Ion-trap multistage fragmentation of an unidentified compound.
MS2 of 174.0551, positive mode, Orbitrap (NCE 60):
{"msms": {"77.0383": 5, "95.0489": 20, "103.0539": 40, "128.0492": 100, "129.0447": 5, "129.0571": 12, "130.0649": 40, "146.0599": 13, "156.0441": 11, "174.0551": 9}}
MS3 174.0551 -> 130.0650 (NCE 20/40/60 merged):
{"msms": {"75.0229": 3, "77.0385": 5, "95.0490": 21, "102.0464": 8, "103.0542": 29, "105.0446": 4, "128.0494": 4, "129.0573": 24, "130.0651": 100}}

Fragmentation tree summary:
C10H8NO2+ -(CO2)-> C9H8N+
Question: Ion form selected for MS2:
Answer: [M+H]+
Question: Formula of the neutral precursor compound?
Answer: C10H7NO2
Question: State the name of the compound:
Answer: Isoquinoline-8-carboxylic acid
Question: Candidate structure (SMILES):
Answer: O=C(O)c1cccc2ccncc12
